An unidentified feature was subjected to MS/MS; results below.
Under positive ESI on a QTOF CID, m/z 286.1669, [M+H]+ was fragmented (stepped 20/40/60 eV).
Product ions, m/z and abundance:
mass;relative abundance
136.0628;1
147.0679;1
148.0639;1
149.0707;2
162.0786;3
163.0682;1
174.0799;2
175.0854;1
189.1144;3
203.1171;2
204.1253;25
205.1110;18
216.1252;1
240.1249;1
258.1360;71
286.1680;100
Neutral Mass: 285.1590
Precursor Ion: C15H20N5O+
Fragments: 258.1360 C13H16N5O+, 204.1253 C10H14N5+, 189.1144 C10H13N4+
Neutral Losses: C2H4 (ethylene) to 258.1360
Formula: C15H19N5O
Rdbe: 9
Groups: pyrimidine
Smiles: Nc1nc(C2CCCC2)ncc1-c1noc(C2CCC2)n1
